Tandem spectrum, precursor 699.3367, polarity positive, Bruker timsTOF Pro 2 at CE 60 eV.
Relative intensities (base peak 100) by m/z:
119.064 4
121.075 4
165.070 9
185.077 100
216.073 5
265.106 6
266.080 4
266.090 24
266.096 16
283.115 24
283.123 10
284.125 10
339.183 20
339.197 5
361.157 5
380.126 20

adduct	[2M+Na]+
formula	C19H22N4O2
smiles	CCC(C)NC(=O)c1ccc(NC(=O)c2ccnc(C3CC3)n2)cc1
name	N-{4-[(butan-2-yl)carbamoyl]phenyl}-2-cyclopropylpyrimidine-4-carboxamide
